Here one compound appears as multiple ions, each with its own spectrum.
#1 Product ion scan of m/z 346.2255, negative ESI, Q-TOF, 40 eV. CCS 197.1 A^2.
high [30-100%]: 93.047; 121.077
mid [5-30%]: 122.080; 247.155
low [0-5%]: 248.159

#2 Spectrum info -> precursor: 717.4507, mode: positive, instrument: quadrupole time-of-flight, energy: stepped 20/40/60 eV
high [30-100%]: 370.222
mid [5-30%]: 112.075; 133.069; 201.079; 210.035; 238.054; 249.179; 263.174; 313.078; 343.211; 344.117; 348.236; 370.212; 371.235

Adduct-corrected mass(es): 347.2328 from 346.2255 as [M-H]-, 347.2307 from 717.4507 as [2M+Na]+.
Formula: C18H29N5O2
Fragments: from the [2M+Na]+ precursor, 370.222 C18H29N5NaO2+, 112.075 C6H10NO+
Smiles: CC(C)c1ncncc1C(=O)NC1CCN(C(=O)NC(C)(C)C)CC1
